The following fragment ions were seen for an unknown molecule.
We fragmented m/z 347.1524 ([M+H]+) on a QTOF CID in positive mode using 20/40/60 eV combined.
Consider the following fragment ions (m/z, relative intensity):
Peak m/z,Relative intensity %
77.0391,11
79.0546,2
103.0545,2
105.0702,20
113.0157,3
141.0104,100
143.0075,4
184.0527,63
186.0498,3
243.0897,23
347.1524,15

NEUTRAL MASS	346.1448
PRECURSOR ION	C19H24ClN2O2+
FRAGMENTS	243.0897 C11H16ClN2O2+; 184.0527 C9H11ClNO+; 141.0104 C7H6ClO+
FORMULA	C19H23ClN2O2
GROUPS	amide, phenol, tertiary amine, benzene ring, aryl chloride
SMILES	CC(c1ccccc1)N(C)C(=O)CN(C)Cc1cc(O)ccc1Cl
